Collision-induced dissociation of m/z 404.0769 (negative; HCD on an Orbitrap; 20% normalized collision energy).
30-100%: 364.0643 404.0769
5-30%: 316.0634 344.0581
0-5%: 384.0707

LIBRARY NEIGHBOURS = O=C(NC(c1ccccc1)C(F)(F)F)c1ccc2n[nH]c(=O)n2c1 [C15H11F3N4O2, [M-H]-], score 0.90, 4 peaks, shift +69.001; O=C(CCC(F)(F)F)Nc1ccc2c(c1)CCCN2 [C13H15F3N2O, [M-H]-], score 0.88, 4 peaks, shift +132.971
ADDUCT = [M-H]-
FORMULA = C20H15ClF3N3O
PRECURSOR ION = C20H14ClF3N3O-
FRAGMENTS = 364.0643 C20H12ClFN3O-, 344.0581 C20H11ClN3O-, 316.0634 C19H11ClN3-
GROUPS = nitrile; urea; benzene ring; trifluoromethyl; aryl chloride
SMILES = C1(C2(c3ccc(C#N)cc3)c3cc(Cl)ccc3NC(=O)N2CC(F)(F)F)CC1
